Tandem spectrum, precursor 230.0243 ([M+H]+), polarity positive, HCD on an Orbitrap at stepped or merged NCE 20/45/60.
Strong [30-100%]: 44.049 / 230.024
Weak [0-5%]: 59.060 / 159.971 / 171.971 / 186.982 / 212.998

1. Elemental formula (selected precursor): C9H10Cl2N3+
2. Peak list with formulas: 212.998 C9H7Cl2N2+, 159.971 C6H4Cl2N+, 44.049 C2H6N+
3. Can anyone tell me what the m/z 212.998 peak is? C9H7Cl2N2+
4. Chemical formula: C9H9Cl2N3
5. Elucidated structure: Clc1cccc(Cl)c1NC1=NCCN1
6. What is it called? clonidine
